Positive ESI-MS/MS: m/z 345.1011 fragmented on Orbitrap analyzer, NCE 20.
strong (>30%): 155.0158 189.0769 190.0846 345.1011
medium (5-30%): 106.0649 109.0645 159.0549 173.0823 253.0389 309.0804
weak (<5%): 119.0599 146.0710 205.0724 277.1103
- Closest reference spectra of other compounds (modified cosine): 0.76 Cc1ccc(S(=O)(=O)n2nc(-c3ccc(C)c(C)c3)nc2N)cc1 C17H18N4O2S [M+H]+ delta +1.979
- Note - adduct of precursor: [M+H]+
- Candidate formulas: C16H16N4O3S (-1.4 ppm), C15H24Cl2F2S (-1.6 ppm), C12H19ClF2N2O5 (-3.6 ppm); 45 CHNOPSFCl formulas within 5 ppm
- From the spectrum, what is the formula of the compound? C16H16N4O3S
- formula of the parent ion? C16H17N4O3S+
- Annotate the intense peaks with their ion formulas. 253.0389 C9H9N4O3S+; 190.0846 C9H10N4O+; 189.0769 C9H9N4O+; 155.0158 C7H7O2S+; 106.0649 C7H8N+
- Please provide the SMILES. Cc1ccc(S(=O)(=O)Nc2cccc(-n3cn[nH]c3=O)c2C)cc1
